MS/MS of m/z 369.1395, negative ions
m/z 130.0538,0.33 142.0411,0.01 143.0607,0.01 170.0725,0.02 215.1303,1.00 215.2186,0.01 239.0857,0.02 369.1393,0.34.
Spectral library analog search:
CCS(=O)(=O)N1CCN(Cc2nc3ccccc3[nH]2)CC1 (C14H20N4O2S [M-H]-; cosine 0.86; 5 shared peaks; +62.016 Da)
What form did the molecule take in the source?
[M-H]-
Theoretical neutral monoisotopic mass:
370.1463
Based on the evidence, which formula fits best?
C19H22N4O2S
Annotation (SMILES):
O=S(=O)(Cc1ccccc1)N1CCN(Cc2nc3ccccc3[nH]2)CC1
Instrument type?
Bruker timsTOF Pro 2
Energy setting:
20/40/60 eV combined
Collision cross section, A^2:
179.8
